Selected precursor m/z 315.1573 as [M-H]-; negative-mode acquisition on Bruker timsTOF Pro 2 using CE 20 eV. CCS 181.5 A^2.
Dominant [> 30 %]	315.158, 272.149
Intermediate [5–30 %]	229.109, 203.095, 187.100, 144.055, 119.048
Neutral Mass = 316.1648
Formula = C15H20N6O2
Fragments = 272.149 C14H18N5O-; 229.109 C12H13N4O-; 187.100 C10H11N4-; 144.055 C8H6N3-
Neutral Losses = CHNO (isocyanic acid) to 272.149
Groups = amide, imide, tertiary amine, nitrile, urea, pyridine, piperazine
Smiles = c1(N2CCN(CCCC(=O)NC(N)=O)CC2)cc(C#N)ccn1
